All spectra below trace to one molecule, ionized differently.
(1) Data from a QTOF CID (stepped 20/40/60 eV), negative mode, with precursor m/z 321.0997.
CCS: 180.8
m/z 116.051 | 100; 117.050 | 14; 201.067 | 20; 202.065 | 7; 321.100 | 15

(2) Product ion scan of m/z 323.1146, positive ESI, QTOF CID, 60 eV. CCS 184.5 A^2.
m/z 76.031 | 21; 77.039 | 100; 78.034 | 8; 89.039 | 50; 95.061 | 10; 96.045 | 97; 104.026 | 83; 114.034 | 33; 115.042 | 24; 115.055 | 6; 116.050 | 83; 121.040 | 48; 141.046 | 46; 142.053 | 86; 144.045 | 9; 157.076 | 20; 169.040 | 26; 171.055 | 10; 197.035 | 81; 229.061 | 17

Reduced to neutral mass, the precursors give 322.1070 from 321.0997 as [M-H]-; 322.1073 from 323.1146 as [M+H]+.
Question: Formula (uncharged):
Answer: C17H14N4O3
Question: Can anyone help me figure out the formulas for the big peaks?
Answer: from the [M+H]+ precursor, 197.035 C11H5N2O2+; 142.053 C9H6N2+; 141.046 C9H5N2+; 121.040 C6H5N2O+; 77.039 C6H5+
Question: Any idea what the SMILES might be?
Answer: COC(=O)c1cc(C(=O)Nc2ccncc2)n(-c2ccccc2)n1
